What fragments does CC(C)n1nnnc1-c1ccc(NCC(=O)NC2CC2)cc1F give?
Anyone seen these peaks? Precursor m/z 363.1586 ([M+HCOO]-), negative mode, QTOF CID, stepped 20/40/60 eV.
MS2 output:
317.1539:100 (C15H18FN6O-)|162.0472:38|246.0908:7|163.0549:7|232.0881:3|135.0372:3 (C7H4FN2-)
